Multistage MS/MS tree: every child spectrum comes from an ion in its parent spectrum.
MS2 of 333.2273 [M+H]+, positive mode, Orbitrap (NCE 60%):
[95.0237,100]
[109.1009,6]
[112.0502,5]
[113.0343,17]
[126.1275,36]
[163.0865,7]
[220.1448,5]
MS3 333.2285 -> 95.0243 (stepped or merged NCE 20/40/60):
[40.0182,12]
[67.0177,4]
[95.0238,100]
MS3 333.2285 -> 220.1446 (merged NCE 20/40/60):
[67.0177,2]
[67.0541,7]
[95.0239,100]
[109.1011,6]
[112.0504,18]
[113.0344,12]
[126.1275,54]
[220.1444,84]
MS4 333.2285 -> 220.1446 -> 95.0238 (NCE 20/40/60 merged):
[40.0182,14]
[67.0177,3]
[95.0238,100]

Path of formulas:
C18H29N4O2+ -(C14H26N2O)-> C4H3N2O+
C18H29N4O2+ -(C6H11NO)-> C12H18N3O+ -(C8H15N)-> C4H3N2O+
Give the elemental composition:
C18H28N4O2
Give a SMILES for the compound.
CC1(C)CCC(NC(=O)c2ccnn2C2CCCC2)(C(N)=O)CC1
